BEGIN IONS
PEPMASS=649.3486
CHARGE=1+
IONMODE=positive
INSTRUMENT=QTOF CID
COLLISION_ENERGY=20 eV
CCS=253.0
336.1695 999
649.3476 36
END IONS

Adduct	[2M+Na]+
Formula	C18H23N3O2
